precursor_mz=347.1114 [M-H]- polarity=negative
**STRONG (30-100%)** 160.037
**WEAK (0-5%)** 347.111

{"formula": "C17H15F3N4O", "groups": "urea; benzene ring; imidazole; trifluoromethyl", "smiles": "Cc1nc2cc(NC(=O)Nc3cccc(C(F)(F)F)c3)ccc2n1C", "instrument": "Orbitrap ID-X", "collision_energy": "15% (normalized)"}
